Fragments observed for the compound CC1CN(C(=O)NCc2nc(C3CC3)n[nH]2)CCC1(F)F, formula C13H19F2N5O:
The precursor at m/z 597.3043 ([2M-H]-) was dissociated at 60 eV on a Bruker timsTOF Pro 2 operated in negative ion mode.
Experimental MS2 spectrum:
strong (>30%): 163.0625
medium (5-30%): 157.0780 177.0848
